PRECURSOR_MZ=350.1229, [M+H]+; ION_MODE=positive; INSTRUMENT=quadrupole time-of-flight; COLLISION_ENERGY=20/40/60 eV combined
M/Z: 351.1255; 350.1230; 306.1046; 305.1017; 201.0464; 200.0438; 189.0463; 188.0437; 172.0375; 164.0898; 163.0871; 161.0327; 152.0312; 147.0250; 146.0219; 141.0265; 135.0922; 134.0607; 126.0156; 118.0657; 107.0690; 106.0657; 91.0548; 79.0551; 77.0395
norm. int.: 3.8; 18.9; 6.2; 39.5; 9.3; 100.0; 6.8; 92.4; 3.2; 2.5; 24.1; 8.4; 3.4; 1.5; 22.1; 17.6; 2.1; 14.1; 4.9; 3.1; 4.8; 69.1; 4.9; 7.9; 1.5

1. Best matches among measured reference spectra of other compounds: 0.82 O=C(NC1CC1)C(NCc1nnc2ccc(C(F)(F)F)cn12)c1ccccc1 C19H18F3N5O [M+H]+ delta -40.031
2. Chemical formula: C16H14F3N5O
3. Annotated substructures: amide; secondary amine; benzene ring; pyridine; trifluoromethyl
4. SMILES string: NC(=O)C(NCc1nnc2ccc(C(F)(F)F)cn12)c1ccccc1
